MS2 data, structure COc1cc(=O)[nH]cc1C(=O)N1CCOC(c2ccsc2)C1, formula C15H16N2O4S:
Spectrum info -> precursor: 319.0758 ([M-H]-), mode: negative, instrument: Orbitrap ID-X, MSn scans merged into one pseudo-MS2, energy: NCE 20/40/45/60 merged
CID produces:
peakList <- data.frame(mass_to_charge = c(65.9984, 81.0219, 94.0299, 109.0169, 124.0404, 132.0330, 136.0040, 137.0117, 147.0565, 148.0279, 154.0146, 176.0229, 177.0307, 191.0462, 273.0342, 319.0758),
  abundance = c(0.21, 0.07, 0.19, 0.14, 0.11, 0.08, 0.15, 0.04, 0.09, 0.11, 0.05, 0.10, 0.05, 1.00, 0.18, 0.75))
